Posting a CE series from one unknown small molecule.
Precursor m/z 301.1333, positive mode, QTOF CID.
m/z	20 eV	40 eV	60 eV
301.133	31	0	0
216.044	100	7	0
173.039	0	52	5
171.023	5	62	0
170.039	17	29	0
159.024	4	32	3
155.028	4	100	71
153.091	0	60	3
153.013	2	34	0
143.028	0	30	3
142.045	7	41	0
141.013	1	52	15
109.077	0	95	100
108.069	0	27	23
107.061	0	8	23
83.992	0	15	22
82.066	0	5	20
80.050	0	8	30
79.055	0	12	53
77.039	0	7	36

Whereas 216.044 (C7H10N3O3S+) is the most intense fragment under gentle conditions, 109.077 (C6H9N2+) prevails under harsh ones.
ADDUCT	[M+H]+
FORMULA	C12H20N4O3S
SMILES	CCN(C1CC1)S(=O)(=O)c1c(C)nn(CC(N)=O)c1C
NAME	2-{4-[cyclopropyl(ethyl)sulfamoyl]-3,5-dimethyl-1H-pyrazol-1-yl}acetamide
